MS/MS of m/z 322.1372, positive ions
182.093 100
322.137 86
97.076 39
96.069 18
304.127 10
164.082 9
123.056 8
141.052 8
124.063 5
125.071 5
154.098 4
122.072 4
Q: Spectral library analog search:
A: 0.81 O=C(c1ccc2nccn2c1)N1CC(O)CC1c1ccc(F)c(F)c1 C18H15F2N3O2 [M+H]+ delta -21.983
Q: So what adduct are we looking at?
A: [M+H]+
Q: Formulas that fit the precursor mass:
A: C16H17F2N3O2 (+3.2 ppm), C10H19N5O7 (+4.6 ppm), C14H25FNO2PS (-8.8 ppm); 40 CHNOPSFCl formulas within 10 ppm
Q: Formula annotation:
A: C16H17F2N3O2
Q: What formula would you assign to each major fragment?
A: 304.127 C16H16F2N3O+, 182.093 C8H12N3O2+, 164.082 C8H10N3O+, 97.076 C5H9N2+, 96.069 C5H8N2+
Q: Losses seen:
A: H2O (water) to 304.127
Q: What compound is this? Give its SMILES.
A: Cc1ncc(C(=O)N2CC(O)CC2c2cc(F)ccc2F)n1C
Q: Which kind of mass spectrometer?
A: Bruker timsTOF Pro 2
Q: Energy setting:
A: 40 eV
Q: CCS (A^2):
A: 169.6
